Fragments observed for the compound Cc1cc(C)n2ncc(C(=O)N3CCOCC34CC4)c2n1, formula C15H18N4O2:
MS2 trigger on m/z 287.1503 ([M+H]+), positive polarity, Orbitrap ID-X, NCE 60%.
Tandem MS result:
mz,intensity,formula
192.0767,999,
174.0662,478,C9H8N3O+
164.0818,100,
146.0710,85,C8H8N3+
119.0601,55,
105.0443,32,
78.0336,90,C5H4N+
